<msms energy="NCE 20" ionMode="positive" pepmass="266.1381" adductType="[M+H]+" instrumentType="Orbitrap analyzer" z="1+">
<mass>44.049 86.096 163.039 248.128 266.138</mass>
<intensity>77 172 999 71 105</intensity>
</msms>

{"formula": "C14H19NO4", "fragments": "248.128 C14H18NO3+, 163.039 C9H7O3+, 86.096 C5H12N+, 44.049 C2H6N+", "neutral_losses": "H2O (water) to 248.128", "smiles": "CC(O)CCN(C)C(=O)c1cccc2c1OCCO2"}
